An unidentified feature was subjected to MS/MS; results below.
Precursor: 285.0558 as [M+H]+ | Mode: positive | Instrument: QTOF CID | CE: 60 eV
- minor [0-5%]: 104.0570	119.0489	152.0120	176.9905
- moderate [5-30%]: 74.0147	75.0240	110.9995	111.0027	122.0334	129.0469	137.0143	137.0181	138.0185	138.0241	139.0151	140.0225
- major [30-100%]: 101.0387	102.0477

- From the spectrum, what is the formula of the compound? C13H14Cl2N2O
- Compound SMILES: Cc1cc(CNC(C)c2ccc(Cl)cc2Cl)no1
